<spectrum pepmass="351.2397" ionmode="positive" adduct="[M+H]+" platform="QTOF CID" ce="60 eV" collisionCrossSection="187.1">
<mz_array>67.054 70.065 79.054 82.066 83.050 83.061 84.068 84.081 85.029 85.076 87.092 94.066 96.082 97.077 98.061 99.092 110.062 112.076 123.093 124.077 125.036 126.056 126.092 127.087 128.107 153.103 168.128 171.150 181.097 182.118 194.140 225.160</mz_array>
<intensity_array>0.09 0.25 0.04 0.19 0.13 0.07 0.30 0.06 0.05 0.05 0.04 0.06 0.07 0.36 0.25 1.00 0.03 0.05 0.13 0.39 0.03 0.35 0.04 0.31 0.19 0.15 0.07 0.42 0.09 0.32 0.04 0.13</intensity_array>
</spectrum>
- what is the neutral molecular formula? C18H30N4O3
- What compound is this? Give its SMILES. CC(C)(C)c1noc(CCC(=O)N2CCN(CC3CCOC3)CC2)n1
